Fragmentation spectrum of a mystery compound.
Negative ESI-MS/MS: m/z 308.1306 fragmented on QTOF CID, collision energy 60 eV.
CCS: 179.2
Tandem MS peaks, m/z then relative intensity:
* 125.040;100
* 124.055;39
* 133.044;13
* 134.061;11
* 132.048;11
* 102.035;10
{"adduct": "[M-H]-", "formula": "C16H20FNO4", "smiles": "Cc1ccc(F)c(OCC(=O)NC2CCC(C(=O)O)CC2)c1"}
